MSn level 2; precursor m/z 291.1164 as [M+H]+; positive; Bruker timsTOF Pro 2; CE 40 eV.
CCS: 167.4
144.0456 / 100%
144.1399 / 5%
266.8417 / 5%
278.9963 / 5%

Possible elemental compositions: C15H18N2O2S (+0.8 ppm), C8H21ClFN4O2P (+5.7 ppm), C7H17ClF2N6O2 (+7.5 ppm); 37 CHNOPSFCl formulas within 10 ppm. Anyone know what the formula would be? C15H18N2O2S. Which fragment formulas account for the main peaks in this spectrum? 144.0456 C9H6NO+. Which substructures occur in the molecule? amide, alcohol, thioether, benzene ring, indole. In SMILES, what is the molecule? O=C(NCC1(O)CCSCC1)c1cc2ccccc2[nH]1.
